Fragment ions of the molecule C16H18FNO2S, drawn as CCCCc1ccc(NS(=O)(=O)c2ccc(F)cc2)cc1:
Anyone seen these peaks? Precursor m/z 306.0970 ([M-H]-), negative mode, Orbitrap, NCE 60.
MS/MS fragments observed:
idx  Ion m/z  int  Annotation
1  199.080  2.2
2  158.992  100.0  C6H4FO2S-
3  148.113  36.9  C10H14N-
4  147.105  6.2  C10H13N-
5  111.025  4.7
6  95.030  32.9  C6H4F-
7  63.962  2.1  O2S-
